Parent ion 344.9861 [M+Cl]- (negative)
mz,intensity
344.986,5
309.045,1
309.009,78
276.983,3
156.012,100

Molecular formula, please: C13H11ClN2O3S
In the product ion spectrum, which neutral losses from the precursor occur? ClH (hydrogen chloride) to 309.009
Which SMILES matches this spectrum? COC(=O)c1sccc1NC(=O)Nc1ccc(Cl)cc1
Instrument: Orbitrap ID-X
Which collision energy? NCE 15%
